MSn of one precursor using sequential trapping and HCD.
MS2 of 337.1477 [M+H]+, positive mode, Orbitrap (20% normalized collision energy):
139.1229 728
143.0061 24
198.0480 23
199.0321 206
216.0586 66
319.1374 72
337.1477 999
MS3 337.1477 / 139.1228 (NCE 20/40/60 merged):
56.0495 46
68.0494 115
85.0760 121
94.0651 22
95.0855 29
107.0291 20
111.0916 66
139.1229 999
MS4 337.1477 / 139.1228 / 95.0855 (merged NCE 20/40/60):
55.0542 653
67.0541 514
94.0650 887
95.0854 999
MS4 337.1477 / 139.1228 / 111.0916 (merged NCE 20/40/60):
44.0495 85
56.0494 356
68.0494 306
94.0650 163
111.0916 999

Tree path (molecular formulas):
C18H23ClFN2O+, minus C10H8ClFO gives C8H15N2+, minus CH4N2 gives C7H11+
C18H23ClFN2O+, minus C10H8ClFO gives C8H15N2+, minus C2H4 gives C6H11N2+
FORMULA	C18H22ClFN2O
SMILES	CC1(C#N)CCC(NC2CCOC2c2ccc(Cl)c(F)c2)CC1
